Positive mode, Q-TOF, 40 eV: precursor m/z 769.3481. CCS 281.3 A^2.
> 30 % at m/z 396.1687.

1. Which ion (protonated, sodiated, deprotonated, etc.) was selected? [2M+Na]+
2. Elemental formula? C23H23N3O2
3. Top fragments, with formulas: 396.1687 C23H23N3NaO2+
